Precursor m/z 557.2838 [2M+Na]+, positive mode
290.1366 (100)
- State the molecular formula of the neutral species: C14H21NO4
- Assign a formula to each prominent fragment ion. 290.1366 C14H21NNaO4+
- MS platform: Bruker timsTOF Pro 2
- Which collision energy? 40 eV
- CCS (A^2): 232.8
